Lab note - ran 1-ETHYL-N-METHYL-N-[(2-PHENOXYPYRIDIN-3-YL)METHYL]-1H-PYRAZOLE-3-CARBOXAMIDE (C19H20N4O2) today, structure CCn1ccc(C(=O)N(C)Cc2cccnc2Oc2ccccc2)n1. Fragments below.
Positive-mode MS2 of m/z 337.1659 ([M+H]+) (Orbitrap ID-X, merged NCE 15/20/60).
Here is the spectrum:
[96.0443,5],
[129.0698,32],
[156.0807,24],
[166.0652,6],
[183.0680,8],
[184.0756,100],
[306.1236,10],
[337.1654,45]
